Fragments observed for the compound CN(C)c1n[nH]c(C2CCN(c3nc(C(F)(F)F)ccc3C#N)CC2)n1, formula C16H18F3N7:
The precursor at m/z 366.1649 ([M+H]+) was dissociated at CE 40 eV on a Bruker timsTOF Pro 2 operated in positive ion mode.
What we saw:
No.;m/z (Th);rel. int.;annotation
1;167.1299;100;C8H15N4+
2;200.0437;85;C8H5F3N3+
3;366.1660;83;C16H19F3N7+
4;179.1298;77;C9H15N4+
5;254.0908;51;C12H11F3N3+
6;252.0752;33;C12H9F3N3+
7;151.0986;28;C7H11N4+
8;139.0986;25;C6H11N4+
9;165.1142;23;C8H13N4+
10;364.1499;23;
11;180.0377;21;C8H4F2N3+
12;177.1142;17;C9H13N4+
